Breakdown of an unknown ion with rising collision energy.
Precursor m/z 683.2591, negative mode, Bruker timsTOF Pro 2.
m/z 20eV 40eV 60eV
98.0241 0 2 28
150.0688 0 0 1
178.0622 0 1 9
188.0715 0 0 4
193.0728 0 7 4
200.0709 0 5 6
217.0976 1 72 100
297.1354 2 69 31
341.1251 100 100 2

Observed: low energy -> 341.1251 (C17H17N4O4-) base peak; high energy -> 217.0976 (C12H13N2O2-) base peak.
adduct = [2M-H]-
fragments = 341.1251 C17H17N4O4-, 297.1354 C16H17N4O2-, 217.0976 C12H13N2O2-, 98.0241 C4H4NO2-
formula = C17H18N4O4
smiles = C1(C(=O)Nc2ccn(CC(=O)O)n2)CC(=O)N(Cc2ccccc2)C1
